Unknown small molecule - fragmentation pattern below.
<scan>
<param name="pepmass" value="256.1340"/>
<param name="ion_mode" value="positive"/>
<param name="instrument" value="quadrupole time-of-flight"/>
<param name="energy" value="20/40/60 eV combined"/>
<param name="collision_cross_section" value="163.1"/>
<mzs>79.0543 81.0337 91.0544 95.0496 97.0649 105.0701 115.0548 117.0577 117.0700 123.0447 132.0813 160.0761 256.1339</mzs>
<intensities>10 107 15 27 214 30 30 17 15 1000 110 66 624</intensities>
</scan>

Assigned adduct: [M+H]+. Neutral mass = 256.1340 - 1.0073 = 255.1267 Da.
Of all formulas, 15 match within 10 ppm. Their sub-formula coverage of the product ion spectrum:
C9H17N7S +0.4 ppm, 79%
C13H18FNO3 -1.4 ppm, 94%
C16H17NO2 +3.1 ppm, 100%
C6H18FN7OS -4.1 ppm, 91%
C6H15F2N7O2 +4.7 ppm, 91%
The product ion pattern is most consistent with C16H17NO2 (mass error +3.1 ppm, RDBE 9).
Peak-by-peak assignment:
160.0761 C10H10NO+, loss of C6H8O
132.0813 C9H10N+, loss of C7H8O2
123.0447 C7H7O2+, loss of C9H11N
115.0548 C9H7+, loss of C7H11NO2
97.0649 C6H9O+, loss of C10H9NO
81.0337 C5H5O+, loss of C11H13NO
Give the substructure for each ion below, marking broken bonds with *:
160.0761 *C(=O)Nc1ccc2c(c1)CCC2
132.0813 *Nc1ccc2c(c1)CCC2
123.0447 *C(=O)c1cc(C)oc1C
115.0548 *c1ccc2c(c1)CCC2
Conclusion: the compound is c1cc(NC(=O)c2cc(C)oc2C)cc2c1CCC2, formula C16H17NO2.
